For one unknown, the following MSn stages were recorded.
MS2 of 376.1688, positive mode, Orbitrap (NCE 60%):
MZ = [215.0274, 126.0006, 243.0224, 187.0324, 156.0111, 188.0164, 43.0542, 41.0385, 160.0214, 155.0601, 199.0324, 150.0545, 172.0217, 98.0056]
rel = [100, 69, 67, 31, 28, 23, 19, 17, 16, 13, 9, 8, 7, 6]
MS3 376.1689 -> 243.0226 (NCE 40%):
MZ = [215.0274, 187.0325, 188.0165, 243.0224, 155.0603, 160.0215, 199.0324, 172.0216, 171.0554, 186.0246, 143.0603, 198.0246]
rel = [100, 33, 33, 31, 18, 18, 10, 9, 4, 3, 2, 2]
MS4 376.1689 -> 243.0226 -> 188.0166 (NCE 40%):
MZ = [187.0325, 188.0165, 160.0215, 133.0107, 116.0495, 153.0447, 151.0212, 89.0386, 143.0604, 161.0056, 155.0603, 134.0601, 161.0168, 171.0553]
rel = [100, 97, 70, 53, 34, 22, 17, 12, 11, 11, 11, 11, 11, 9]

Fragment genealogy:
C19H26N3O3S+ -(C7H19NO)-> C12H7N2O2S+ -(C2HNO)-> C10H6NOS+
1. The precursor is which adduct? [M+H]+
2. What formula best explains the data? C19H25N3O3S
3. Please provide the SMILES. CCCN(CCC)C(=O)c1ccc(NC(=O)c2scnc2COC)cc1
